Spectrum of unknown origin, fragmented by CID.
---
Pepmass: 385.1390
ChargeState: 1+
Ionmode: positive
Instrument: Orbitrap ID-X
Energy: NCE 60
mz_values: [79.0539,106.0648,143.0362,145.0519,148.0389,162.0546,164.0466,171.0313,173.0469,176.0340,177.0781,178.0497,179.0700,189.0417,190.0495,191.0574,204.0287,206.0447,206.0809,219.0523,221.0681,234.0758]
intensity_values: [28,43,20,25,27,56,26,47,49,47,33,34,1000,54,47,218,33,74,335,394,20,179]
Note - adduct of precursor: [M+H]+. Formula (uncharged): C20H20N2O6. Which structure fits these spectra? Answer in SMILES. COc1cc2cc(C(=O)NC(C(=O)O)c3ccccc3)[nH]c2c(OC)c1OC.
